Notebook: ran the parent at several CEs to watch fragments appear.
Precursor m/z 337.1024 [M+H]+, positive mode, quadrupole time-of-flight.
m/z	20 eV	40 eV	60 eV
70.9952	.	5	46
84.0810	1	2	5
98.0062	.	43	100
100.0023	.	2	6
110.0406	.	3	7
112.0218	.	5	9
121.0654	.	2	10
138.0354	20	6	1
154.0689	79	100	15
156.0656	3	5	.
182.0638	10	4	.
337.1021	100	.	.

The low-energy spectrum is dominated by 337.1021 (C16H18FN2O3S+), the high-energy spectrum by 98.0062 (C4H4NS+).
For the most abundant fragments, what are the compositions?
182.0638 C9H12NOS+; 154.0689 C8H12NS+; 138.0354 C7H5FNO+; 98.0062 C4H4NS+
Anyone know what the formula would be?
C16H17FN2O3S
Elucidated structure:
CC(C)(C)c1nc(CC(=O)Nc2cc(C(=O)O)ccc2F)cs1
